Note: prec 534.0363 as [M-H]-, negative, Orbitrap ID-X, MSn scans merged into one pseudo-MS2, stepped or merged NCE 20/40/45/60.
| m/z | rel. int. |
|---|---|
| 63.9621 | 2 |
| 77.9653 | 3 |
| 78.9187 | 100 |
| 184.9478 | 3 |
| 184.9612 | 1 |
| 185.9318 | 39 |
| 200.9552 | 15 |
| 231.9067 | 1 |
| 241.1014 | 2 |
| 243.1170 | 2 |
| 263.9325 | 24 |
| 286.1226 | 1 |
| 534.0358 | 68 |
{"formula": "C27H22BrNO4S", "fragments": "263.9325 C7H7BrNO3S-, 78.9187 Br-", "class": "Phenylpropanoids and polyketides > Cinnamic acids and derivatives", "smiles": "COc1ccc(Br)cc1S(=O)(=O)NC(=O)C=Cc1ccccc1Cc1ccc2ccccc2c1"}
